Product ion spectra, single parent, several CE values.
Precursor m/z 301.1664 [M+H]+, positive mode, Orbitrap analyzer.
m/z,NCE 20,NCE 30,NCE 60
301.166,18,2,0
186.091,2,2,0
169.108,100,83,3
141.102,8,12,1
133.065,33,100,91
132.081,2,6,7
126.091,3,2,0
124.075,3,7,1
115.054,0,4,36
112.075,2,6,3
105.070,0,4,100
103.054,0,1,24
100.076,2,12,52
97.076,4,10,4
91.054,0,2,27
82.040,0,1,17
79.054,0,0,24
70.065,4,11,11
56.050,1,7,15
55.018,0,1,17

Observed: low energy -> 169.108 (C7H13N4O+) base peak; high energy -> 105.070 (C8H9+) base peak.
Q: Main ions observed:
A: 169.108 C7H13N4O+, 133.065 C9H9O+, 115.054 C9H7+, 105.070 C8H9+, 103.054 C8H7+, 100.076 C5H10NO+, 91.054 C7H7+, 82.040 C3H4N3+
Q: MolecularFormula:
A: C16H20N4O2
Q: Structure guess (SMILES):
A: C1c2ccccc2C(O)C1n1cc(CN2CCOCC2)nn1
